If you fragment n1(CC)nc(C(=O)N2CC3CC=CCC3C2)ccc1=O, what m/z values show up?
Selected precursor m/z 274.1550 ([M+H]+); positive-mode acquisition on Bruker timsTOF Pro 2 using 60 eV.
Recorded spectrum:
65.039 27
67.018 275
77.040 53
79.053 21
95.013 999
123.017 41
151.052 105
CCS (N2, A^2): 164.8
